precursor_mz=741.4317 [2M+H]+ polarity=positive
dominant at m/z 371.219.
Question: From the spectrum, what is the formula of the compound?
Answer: C19H26N6O2
Question: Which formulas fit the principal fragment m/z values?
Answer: 371.219 C19H27N6O2+
Question: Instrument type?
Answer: Bruker timsTOF Pro 2
Question: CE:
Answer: 20 eV
Question: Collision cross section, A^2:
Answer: 265.4
